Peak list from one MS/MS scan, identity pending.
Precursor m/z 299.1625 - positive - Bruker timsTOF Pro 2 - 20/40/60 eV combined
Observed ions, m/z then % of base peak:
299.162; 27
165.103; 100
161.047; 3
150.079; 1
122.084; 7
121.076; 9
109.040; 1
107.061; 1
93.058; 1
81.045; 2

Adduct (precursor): [M+H]+. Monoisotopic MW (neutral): 298.1542. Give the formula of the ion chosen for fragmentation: C15H19N6O+. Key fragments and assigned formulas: 165.103 C9H13N2O+, 122.084 C7H10N2+, 121.076 C7H9N2+. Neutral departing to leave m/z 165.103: C6H6N4. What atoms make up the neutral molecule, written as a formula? C15H18N6O. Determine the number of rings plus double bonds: 10. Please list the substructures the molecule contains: amide, pyrazole, pyrimidine. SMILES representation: Cn1nc(C(C)(C)C)cc1C(=O)Nc1ccnc2ccnn12.
